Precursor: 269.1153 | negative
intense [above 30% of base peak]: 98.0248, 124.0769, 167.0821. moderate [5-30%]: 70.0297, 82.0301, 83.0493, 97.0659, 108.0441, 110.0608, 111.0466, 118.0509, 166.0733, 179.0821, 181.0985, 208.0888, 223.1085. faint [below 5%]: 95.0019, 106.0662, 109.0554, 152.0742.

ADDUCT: [M-H]-
FORMULA: C12H18N2O5
RDBE: 5
SMILES: Cc1noc(C(C)C)c1C(=O)NCC(C)(O)C(=O)O
NAME: 2-hydroxy-2-methyl-3-{[3-methyl-5-(propan-2-yl)-1,2-oxazol-4-yl]formamido}propanoic acid
INSTRUMENT: Bruker timsTOF Pro 2
COLLISION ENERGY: 40 eV
CCS: 162.9
